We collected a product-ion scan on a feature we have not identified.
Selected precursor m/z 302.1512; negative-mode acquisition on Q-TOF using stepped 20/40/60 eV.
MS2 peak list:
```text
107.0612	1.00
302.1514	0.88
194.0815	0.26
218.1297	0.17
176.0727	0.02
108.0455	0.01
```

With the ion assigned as [M-H]-, the free molecule has mass 302.1512 + 1.0073 = 303.1585.
Accurate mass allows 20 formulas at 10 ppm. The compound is C16H21N3O3 (+0.6 ppm, 8 rings plus double bonds).
The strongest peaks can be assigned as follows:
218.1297 C12H16N3O-, loss of C4H4O2
194.0815 C10H12NO3-, loss of C6H8N2
107.0612 C6H7N2-, loss of C10H13NO3
Record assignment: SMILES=Cc1ccnc(NC(=O)C2CCN(C(=O)C3(O)CC3)CC2)c1; formula=C16H21N3O3
